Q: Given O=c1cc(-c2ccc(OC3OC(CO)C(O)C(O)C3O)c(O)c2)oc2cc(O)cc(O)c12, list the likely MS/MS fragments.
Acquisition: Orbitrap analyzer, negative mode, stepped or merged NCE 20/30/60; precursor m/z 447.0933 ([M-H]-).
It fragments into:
peak_mz	rel_int
107.013	2
133.029	11
149.024	3
151.003	11
175.040	6
199.039	4
217.050	3
256.036	6
284.031	5
285.039	100
447.091	16
